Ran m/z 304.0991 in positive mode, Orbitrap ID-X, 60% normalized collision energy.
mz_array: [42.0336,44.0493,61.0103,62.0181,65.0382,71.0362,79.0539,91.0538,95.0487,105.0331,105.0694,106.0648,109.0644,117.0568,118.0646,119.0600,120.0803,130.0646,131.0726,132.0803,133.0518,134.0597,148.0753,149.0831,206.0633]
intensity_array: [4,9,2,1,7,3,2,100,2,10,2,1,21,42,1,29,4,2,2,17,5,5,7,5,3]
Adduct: [M+H]+
Formula: C16H17NO3S
Smiles: Cc1ccc(S(=O)(=O)N(C)CC(=O)c2ccccc2)cc1
